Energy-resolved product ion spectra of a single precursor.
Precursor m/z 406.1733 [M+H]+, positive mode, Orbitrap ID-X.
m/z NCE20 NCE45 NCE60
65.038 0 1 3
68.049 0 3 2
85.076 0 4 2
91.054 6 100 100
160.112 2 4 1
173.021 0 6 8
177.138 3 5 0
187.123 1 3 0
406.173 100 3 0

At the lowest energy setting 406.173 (C21H23F3N3O2+) is the base peak; at the highest, 91.054 (C7H7+) is.
Empirical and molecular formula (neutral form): C21H22F3N3O2. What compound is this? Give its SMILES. O=C(CNC(=O)c1cccc(C(F)(F)F)c1)NC1CCN(Cc2ccccc2)C1.
